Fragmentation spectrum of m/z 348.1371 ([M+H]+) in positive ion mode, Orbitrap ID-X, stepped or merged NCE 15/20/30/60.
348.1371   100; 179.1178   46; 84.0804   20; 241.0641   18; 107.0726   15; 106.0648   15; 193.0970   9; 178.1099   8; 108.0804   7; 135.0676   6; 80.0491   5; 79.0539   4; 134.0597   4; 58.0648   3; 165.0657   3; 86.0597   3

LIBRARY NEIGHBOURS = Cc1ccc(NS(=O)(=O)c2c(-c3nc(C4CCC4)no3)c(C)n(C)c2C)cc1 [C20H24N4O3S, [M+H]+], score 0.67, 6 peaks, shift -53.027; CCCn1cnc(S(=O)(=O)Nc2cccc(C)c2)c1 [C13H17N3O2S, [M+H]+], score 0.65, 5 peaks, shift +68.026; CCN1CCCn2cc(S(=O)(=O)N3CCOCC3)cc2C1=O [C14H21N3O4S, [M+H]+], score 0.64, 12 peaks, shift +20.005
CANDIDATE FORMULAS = C20H17F4N (+0.3 ppm), C12H28Cl2N3O2P (+0.6 ppm), C12H22ClN7OS (+0.9 ppm), C18H14FN7 (+1.0 ppm), C17H21N3O3S (-1.6 ppm); 37 CHNOPSFCl formulas within 5 ppm
FORMULA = C17H21N3O3S
FRAGMENTS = 241.0641 C10H13N2O3S+, 179.1178 C10H15N2O+, 107.0726 C7H9N+, 106.0648 C7H8N+, 84.0804 C5H10N+
SMILES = CCN1CCCn2cc(S(=O)(=O)Nc3cccc(C)c3)cc2C1=O
NAME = 2-ETHYL-N-(3-METHYLPHENYL)-1-OXO-1H,2H,3H,4H,5H-PYRROLO[1,2-A][1,4]DIAZEPINE-8-SULFONAMIDE
